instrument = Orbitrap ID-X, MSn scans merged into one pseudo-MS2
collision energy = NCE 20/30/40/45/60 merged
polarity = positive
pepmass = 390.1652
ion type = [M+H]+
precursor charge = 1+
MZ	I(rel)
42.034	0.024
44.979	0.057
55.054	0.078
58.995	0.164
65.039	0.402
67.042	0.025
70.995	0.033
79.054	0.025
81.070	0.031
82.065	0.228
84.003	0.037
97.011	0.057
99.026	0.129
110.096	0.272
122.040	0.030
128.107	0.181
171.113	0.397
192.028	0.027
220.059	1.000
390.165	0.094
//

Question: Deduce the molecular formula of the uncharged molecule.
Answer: C20H24FN3O2S
Question: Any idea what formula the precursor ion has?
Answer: C20H25FN3O2S+
Question: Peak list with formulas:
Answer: 220.059 C12H11FNS+; 171.113 C8H15N2O2+; 65.039 C5H5+
Question: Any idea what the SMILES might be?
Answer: CC(C)(NC(=O)OC1CN2CCC1CC2)c1csc(-c2ccc(F)cc2)n1
Question: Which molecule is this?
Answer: Ibiglustat
